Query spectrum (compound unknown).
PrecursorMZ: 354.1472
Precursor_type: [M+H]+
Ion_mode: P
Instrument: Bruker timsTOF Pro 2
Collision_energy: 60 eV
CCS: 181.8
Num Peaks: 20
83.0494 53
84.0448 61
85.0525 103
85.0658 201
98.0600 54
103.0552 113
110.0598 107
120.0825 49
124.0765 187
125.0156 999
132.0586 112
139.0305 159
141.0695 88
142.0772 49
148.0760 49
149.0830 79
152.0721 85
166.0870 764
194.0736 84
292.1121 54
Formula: C18H24ClNO4
Smiles: COC1(C(=O)N2CCC(O)(Cc3cccc(Cl)c3)C2)CCOCC1
